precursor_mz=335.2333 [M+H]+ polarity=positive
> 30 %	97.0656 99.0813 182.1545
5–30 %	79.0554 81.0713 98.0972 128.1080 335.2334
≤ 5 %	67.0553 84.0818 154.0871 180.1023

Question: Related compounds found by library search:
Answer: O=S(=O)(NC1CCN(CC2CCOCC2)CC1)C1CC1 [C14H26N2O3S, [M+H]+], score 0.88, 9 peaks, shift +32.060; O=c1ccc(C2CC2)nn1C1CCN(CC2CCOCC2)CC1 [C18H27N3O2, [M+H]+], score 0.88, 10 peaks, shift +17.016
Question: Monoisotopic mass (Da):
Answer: 334.2256
Question: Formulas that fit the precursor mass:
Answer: C19H30N2O3 (+1.1 ppm), C14H31ClN6O (+3.7 ppm), C12H27FN8O2 (+5.8 ppm), C15H26N8O (+9.2 ppm); 16 CHNOPSFCl formulas within 10 ppm
Question: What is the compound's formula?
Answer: C19H30N2O3
Question: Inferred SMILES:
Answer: COc1cc(NC2CCN(CC3CCOCC3)CC2)cc(OC)c1
Question: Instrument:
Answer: Bruker timsTOF Pro 2
Question: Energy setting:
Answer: 40 eV
Question: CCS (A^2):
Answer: 186.8
